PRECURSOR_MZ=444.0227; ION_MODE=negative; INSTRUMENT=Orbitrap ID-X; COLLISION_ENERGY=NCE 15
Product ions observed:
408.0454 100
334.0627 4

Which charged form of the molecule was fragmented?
[M+Cl]-
How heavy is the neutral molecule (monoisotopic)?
409.0530
Anyone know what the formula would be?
C18H14F3N3OS2
What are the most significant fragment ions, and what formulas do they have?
408.0454 C18H13F3N3OS2-
Hydrogen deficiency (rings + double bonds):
12
SMILES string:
O=C(CSc1ncnc2sc3c(c12)CCC3)Nc1cccc(C(F)(F)F)c1
